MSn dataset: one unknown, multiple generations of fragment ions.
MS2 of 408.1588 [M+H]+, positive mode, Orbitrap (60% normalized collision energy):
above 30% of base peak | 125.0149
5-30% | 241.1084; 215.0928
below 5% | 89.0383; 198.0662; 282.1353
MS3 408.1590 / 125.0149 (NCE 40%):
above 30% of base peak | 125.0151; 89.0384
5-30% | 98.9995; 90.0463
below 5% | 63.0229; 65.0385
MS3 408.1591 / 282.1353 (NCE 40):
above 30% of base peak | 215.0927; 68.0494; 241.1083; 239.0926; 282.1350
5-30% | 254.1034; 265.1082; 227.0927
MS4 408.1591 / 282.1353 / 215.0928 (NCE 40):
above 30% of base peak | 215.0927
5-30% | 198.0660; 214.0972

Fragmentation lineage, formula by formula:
C22H23ClN5O+, minus C15H17N5O gives C7H6Cl+
C22H23ClN5O+, minus C7H7Cl gives C15H16N5O+, minus C4H5N gives C11H11N4O+
Formula: C22H22ClN5O
Smiles: Cc1cc(C)c2c(n1)oc1c(N3CCN(Cc4ccc(Cl)cc4)CC3)ncnc12
